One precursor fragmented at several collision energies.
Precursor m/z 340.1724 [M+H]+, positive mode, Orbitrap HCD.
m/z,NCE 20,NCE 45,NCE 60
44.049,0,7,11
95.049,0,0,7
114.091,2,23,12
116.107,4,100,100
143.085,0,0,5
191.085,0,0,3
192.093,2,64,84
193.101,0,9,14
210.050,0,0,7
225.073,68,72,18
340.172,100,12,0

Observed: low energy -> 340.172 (C21H26NOS+) base peak; high energy -> 116.107 (C6H14NO+) base peak.
fragments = 225.073 C15H13S+; 193.101 C15H13+; 192.093 C15H12+; 116.107 C6H14NO+; 114.091 C6H12NO+; 44.049 C2H6N+
formula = C21H25NOS
smiles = Cc1ccc2c(c1)C(OC1CCN(C)CC1)c1ccccc1CS2
name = 2-methyl-6,11-dihydrodibenzo[b,e]thiepin-11-yl 1-methyl-4-piperidinyl ether
